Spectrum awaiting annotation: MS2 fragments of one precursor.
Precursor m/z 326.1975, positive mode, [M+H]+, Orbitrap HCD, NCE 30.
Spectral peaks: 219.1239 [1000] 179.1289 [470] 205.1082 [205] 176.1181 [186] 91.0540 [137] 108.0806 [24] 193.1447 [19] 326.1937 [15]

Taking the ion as [M+H]+, the neutral mass is 326.1975 - 1.0073 = 325.1902 Da.
Against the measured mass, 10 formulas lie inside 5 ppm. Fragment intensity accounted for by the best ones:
C18H23N5O -0.1 ppm, 100%
C18H31NS2 +1.3 ppm, 67%
C15H24FN5O2 -3.6 ppm, 100%
Equal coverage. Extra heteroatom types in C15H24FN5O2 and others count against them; C18H23N5O stands (-0.1 ppm, RDBE 10).
With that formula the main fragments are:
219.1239 C11H15N4O+, loss of C7H9N
205.1082 C10H13N4O+, loss of C8H11N
179.1289 C9H15N4+, loss of C9H9NO
176.1181 C10H14N3+, loss of C8H10N2O
91.0540 C7H7+, loss of C11H17N5O; benzyl/tropylium
Parts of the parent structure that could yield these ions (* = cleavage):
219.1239 *C(=O)NCC1CCN(c2ncccn2)CC1
176.1181 *CC1CCN(c2ncccn2)CC1
91.0540 *Cc1ccccc1
It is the C18H23N5O compound drawn as O=C(NCc1ccccc1)NCC1CCN(c2ncccn2)CC1.
